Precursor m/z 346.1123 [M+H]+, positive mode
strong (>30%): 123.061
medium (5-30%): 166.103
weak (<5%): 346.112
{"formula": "C18H17ClFN3O", "fragments": "166.103 C10H13FN+; 123.061 C8H8F+", "smiles": "Cc1cc(CNC(C)c2noc(-c3ccc(Cl)cc3)n2)ccc1F", "instrument": "Bruker timsTOF Pro 2", "collision_energy": "20 eV", "ccs": "188.2"}
